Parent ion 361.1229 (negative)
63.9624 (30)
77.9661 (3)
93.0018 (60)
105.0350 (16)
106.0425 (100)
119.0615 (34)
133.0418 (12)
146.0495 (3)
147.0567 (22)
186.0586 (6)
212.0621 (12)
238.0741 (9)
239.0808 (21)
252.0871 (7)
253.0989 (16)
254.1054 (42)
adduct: [M-H]-
candidate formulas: C18H22N2O4S (+0.4 ppm), C16H24F2N2OS2 (+1.0 ppm), C19H23O5P (+5.2 ppm), C18H25ClF2OS (+5.3 ppm), C14H18N8O2S (+7.8 ppm); 100 CHNOPSFCl formulas within 10 ppm
formula: C18H22N2O4S
fragments: 254.1054 C15H14N2O2-, 253.0989 C15H13N2O2-, 147.0567 C8H7N2O-, 119.0615 C7H7N2-, 106.0425 C7H6O-, 105.0350 C7H5O-, 93.0018 C2H5O2S-, 63.9624 O2S-
smiles: CCS(=O)(=O)Nc1ccc(NC(=O)c2ccc(C)c(OC)c2)cc1C
instrument: Bruker timsTOF Pro 2
collision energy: 60 eV
ccs: 184.2
